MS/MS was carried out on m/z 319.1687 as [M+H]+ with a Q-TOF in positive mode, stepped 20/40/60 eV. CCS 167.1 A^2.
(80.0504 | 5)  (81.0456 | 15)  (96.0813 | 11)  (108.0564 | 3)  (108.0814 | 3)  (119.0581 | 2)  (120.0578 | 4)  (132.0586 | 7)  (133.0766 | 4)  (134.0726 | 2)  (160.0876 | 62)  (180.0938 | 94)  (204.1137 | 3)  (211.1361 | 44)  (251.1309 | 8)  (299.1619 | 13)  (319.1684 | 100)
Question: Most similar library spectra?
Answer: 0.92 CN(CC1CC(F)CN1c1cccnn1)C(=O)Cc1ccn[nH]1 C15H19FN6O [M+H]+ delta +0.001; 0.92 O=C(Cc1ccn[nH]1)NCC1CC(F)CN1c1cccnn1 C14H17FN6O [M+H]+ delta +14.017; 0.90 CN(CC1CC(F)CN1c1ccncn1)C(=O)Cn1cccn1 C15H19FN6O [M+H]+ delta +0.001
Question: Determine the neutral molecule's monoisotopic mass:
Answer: 318.1604
Question: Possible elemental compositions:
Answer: C15H19FN6O (+3.1 ppm), C16H27ClO4 (+5.1 ppm), C14H23FN2O5 (+7.3 ppm), C12H23FN6OS (-7.5 ppm); 33 CHNOPSFCl formulas within 10 ppm
Question: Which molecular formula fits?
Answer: C15H19FN6O
Question: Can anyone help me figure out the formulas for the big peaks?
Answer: 299.1619 C15H19N6O+, 251.1309 C12H16FN4O+, 211.1361 C10H16FN4+, 180.0938 C9H11FN3+, 96.0813 C6H10N+
Question: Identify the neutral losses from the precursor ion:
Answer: FH (hydrogen fluoride) to 299.1619
Question: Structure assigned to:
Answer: N-{[(2S,4S)-4-fluoro-1-(pyridazin-3-yl)pyrrolidin-2-yl]methyl}-N-methyl-2-(1H-pyrazol-1-yl)acetamide
Question: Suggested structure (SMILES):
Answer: CN(CC1CC(F)CN1c1cccnn1)C(=O)Cn1cccn1
